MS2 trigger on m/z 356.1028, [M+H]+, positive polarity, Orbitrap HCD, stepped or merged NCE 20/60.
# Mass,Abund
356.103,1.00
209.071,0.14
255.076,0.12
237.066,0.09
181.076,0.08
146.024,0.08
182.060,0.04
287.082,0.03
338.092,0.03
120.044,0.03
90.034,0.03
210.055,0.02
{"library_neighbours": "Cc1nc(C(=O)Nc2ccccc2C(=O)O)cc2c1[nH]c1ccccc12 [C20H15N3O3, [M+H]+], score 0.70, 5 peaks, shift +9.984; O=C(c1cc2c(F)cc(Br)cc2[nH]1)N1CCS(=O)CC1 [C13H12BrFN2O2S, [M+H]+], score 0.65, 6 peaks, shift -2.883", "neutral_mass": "355.0957", "formula": "C21H13N3O3", "class": "Diazanaphthalenes / Benzodiazines", "groups": "lactam; phenol; benzene ring; pyrimidine", "smiles": "O=C1Nc2ccccc2-c2nc3ccccc3c(=O)n2-c2c(O)cccc21"}
